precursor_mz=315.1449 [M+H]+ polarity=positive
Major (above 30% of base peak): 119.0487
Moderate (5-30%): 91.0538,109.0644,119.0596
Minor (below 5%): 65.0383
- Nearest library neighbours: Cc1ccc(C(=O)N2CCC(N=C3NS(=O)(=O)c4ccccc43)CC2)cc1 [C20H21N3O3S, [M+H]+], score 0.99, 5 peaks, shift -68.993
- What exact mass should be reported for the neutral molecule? 314.1379
- Formula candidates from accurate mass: C14H20F2N4S (-0.2 ppm), C16H26O2S2 (+0.6 ppm), C16H18N4O3 (-0.8 ppm), C11H21F3N4OS (-3.8 ppm), C16H21ClF2N2 (+4.7 ppm); 22 CHNOPSFCl formulas within 5 ppm
- Based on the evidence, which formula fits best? C16H18N4O3
- Which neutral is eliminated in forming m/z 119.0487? C8H12N4O2
- Ring/double-bond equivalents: 10
- What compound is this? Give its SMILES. COCCNC(=O)c1nccnc1NC(=O)c1ccc(C)cc1
- Annotated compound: N-(2-METHOXYETHYL)-3-(4-METHYLBENZAMIDO)PYRAZINE-2-CARBOXAMIDE
- MS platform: Orbitrap ID-X
- Energy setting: NCE 60%
